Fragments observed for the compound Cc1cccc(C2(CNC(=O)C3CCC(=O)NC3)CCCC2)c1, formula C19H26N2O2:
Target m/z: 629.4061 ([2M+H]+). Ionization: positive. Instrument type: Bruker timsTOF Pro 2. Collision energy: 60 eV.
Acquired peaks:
(81.0699, 0.07) C6H9+
(98.0612, 0.14) C5H8NO+
(105.0705, 1.00) C8H9+
(114.0555, 0.29) C5H8NO2+
(126.0559, 0.17) C6H8NO2+
(143.0820, 0.60) C6H11N2O2+
(173.1289, 0.06)
(173.1351, 0.30) C13H17+
(190.1587, 0.08) C13H20N+
(194.1198, 0.09) C11H16NO2+
(286.1816, 0.27) C18H24NO2+
(315.2071, 0.55) C19H27N2O2+
Collision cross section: 256.5
